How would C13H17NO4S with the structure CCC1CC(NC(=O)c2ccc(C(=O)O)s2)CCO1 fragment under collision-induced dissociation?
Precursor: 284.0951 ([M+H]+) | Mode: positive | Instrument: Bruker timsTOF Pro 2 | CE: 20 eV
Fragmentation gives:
172.007  100% (C6H6NO3S+)
95.086  88% (C7H11+)
284.096  41% (C13H18NO4S+)
154.980  40% (C6H3O3S+)
228.033  17% (C9H10NO4S+)
266.085  15% (C13H16NO3S+)
113.096  8% (C7H13O+)
198.023  6% (C8H8NO3S+)
110.990  2% (C5H3OS+)
93.071  2% (C7H9+)
CCS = 164.1
